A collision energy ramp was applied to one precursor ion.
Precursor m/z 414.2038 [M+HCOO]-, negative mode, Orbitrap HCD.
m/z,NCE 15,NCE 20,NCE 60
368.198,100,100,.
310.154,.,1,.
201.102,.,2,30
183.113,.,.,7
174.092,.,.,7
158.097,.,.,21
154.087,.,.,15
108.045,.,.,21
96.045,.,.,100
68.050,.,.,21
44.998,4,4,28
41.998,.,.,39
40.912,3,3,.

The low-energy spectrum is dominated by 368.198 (C21H26N3O3-), the high-energy spectrum by 96.045 (C5H6NO-).
{"fragments": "368.198 C21H26N3O3-, 201.102 C12H13N2O-, 158.097 C11H12N-, 154.087 C8H12NO2-, 108.045 C6H6NO-, 96.045 C5H6NO-, 68.050 C4H6N-, 41.998 CNO-", "formula": "C21H27N3O3", "smiles": "CCc1cccc2c(CC(=O)N3CCC4(CC3)NC(=O)C(CC)O4)c[nH]c12"}
